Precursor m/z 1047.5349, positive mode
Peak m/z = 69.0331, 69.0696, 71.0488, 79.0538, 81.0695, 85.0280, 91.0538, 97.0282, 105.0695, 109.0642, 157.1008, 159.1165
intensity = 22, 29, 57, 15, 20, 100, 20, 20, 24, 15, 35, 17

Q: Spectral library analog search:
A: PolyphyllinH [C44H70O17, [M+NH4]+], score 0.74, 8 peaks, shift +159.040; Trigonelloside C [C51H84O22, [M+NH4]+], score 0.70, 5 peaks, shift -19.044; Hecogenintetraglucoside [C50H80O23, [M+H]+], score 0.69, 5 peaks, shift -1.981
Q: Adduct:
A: [M+H-H2O]+
Q: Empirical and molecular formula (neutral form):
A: C51H84O23
Q: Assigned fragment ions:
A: 97.0282 C5H5O2+, 85.0280 C4H5O2+, 71.0488 C4H7O+, 69.0696 C5H9+, 69.0331 C4H5O+
Q: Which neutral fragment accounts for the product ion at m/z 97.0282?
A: C46H78O20
Q: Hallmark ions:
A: 69.0696 = prenyl cation
Q: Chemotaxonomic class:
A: Lipids and lipid-like molecules / Steroids and steroid derivatives
Q: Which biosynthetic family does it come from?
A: Terpenoids > Steroids
Q: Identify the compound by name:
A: Protogracillin
Q: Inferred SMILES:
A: C1(O)C(OC2C(OC3CCC4(C)C(=CCC5C4CCC4(C)C5CC5OC(O)(CCC(C)COC6OC(CO)C(O)C(O)C6O)C(C)C54)C3)OC(CO)C(O)C2OC2OC(CO)C(O)C(O)C2O)OC(C)C(O)C1O
Q: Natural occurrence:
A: Dioscorea spongiosa, Dioscorea zingiberensis and 11 more
Q: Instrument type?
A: Orbitrap ID-X
Q: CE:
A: NCE 60
